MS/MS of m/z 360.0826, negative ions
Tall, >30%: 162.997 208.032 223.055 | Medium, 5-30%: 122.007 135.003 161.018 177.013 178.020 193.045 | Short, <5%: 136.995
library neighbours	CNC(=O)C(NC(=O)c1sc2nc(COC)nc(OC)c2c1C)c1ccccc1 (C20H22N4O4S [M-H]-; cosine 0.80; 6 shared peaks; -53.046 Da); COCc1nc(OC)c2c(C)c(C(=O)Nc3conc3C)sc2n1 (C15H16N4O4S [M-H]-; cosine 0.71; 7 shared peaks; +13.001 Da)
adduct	[M-H]-
candidate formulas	C17H16FN3O3S (+0.7 ppm), C17H14ClF2N5 (-1.9 ppm), C15H18F2NO5P (+2.2 ppm), C12H17ClFN7OS (+3.0 ppm); 109 CHNOPSFCl formulas within 10 ppm
formula	C17H16FN3O3S
fragments	223.055 C10H11N2O2S-, 193.045 C9H9N2OS-, 178.020 C8H6N2OS-, 177.013 C8H5N2OS-, 161.018 C8H5N2S-
smiles	COc1nc(COC)nc2sc(C(=O)Nc3ccc(F)cc3)c(C)c12
instrument	Bruker timsTOF Pro 2
collision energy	40 eV
ccs	188.1
